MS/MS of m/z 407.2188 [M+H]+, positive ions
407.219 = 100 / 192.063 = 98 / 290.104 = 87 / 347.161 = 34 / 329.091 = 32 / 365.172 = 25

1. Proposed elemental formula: C22H26N6O2
2. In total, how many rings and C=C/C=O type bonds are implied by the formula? 13
3. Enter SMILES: N(CCCOC(C)C)C(=O)CCc1nnc2c3cc(-c4ccccc4)nn3ccn12
4. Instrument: Orbitrap ID-X
5. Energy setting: NCE 20%
